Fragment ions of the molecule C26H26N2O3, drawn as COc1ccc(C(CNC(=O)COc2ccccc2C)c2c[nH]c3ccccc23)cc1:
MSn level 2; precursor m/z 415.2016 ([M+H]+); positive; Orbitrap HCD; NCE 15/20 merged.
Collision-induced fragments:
(307.1444,4);
(298.1439,100);
(270.1489,3);
(250.1223,3);
(241.1224,5);
(191.0942,3);
(162.0915,21);
(150.0914,7);
(121.0650,5);
(119.0856,2)
